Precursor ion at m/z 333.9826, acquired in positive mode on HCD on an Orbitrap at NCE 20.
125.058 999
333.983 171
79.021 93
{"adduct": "[M+H]+", "neutral_mass": "332.9742", "formula": "C11H9Cl2N3O3S", "fragments": "125.058 C5H7N3O+", "smiles": "COc1nccnc1NS(=O)(=O)c1cccc(Cl)c1Cl"}
